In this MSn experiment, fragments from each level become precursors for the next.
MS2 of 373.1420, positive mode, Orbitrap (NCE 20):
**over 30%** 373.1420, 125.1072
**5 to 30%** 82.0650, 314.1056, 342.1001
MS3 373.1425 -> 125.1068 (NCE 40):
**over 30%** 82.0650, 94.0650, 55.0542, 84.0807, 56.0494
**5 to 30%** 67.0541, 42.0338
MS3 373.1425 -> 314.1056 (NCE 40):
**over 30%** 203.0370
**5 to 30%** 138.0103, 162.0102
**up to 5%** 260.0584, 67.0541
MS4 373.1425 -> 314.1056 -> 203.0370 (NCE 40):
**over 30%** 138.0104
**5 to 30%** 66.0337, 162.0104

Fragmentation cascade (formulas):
C19H22ClN4O2+ -(C12H9ClN2O2)-> C7H13N2+
C19H22ClN4O2+ -(C2H5NO)-> C17H17ClN3O+ -(C6H9NO)-> C11H8ClN2+
1. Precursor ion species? [M+H]+
2. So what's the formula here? C19H21ClN4O2
3. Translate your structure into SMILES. c1cc(-c2nc(C)cc(C(=O)N3CCC(C(=O)NC)CC3)n2)ccc1Cl
